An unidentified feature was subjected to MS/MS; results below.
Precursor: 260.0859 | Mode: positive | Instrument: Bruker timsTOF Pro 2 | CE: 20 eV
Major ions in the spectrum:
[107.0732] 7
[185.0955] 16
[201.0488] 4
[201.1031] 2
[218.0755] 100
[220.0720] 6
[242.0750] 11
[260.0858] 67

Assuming [M+H]+, subtracting the adduct gives 260.0859 - 1.0073 = 259.0786 Da for the neutral.
With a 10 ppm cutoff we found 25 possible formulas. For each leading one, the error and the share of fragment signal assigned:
C13H13N3OS +2.7 ppm, 96%
C12H15ClFNO2 +4.2 ppm, 84%
C8H13F4N3S +7.7 ppm, 88%
m/z 242.0750 fits C13H13N3OS (as C13H12N3S+) and rules out C8H13F4N3S.
Fragments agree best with C13H13N3OS, which has 9 rings plus double bonds and a +2.7 ppm error.
Interpretation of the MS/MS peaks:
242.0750 C13H12N3S+, loss of water (H2O)
218.0755 C11H12N3S+, loss of ketene (C2H2O)
201.0488 C11H9N2S+, loss of C2H5NO
107.0732 C7H9N+, loss of C6H5N2OS
Assign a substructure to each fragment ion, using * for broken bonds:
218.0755 *Nc1ccc(Sc2ncccn2)cc1C
201.0488 *c1ccc(Sc2ncccn2)cc1C
107.0732 *Nc1ccc(*)cc1C
Annotation: c1cc(NC(C)=O)c(C)cc1Sc1ncccn1, C13H13N3OS
